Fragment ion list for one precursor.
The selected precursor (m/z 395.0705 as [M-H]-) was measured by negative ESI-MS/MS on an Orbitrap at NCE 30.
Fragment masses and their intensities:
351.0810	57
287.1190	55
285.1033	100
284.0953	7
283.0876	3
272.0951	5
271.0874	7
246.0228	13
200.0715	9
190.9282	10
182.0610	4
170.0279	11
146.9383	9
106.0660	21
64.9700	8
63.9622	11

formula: C20H16N2O5S
smiles: CN1C(=O)c2cccc3c(S(=O)(=O)N(C)c4ccccc4C(=O)O)ccc1c23
name: 2-{methyl[(1-methyl-2-oxo-1,2-dihydrobenzo[cd]indol-6-yl)sulfonyl]amino}benzoic acid
